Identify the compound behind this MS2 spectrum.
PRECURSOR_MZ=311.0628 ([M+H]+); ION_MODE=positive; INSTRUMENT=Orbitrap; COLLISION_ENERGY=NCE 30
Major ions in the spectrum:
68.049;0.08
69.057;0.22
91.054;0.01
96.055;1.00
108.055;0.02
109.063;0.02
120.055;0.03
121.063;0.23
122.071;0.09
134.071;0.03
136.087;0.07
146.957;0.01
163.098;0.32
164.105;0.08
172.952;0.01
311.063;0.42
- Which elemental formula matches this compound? C12H14N4O2S2
- Assigned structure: O=S(=O)(c1cccs1)N1CCN(c2ncccn2)CC1
